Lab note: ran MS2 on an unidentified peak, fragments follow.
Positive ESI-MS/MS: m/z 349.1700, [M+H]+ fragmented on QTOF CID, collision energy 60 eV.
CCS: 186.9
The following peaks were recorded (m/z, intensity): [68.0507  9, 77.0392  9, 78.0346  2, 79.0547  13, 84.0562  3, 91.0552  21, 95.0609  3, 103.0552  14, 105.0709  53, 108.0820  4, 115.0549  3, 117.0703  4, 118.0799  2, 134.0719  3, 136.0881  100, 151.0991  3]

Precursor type [M+H]+; M(neutral) = 349.1700 - 1.0073 = 348.1627 Da.
formula_candidates=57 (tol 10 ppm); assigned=C17H24N4O2S; error=+2.1 ppm; rdbe=8
Interpreting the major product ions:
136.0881 C7H10N3+, loss of C10H15NO2S
117.0703 C9H9+, loss of C8H16N4O2S
105.0709 C8H9+, loss of C9H16N4O2S
103.0552 C8H7+, loss of C9H18N4O2S
91.0552 C7H7+, loss of C10H18N4O2S; benzyl/tropylium
77.0392 C6H5+, loss of C11H20N4O2S; phenyl
68.0507 C4H6N+, loss of C13H19N3O2S
Substructures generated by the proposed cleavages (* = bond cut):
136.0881 *C1CCCn2nc(C)nc21
Record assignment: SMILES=CCc1ccc(S(=O)(=O)NC2CCCn3nc(C)nc32)cc1CC; formula=C17H24N4O2S
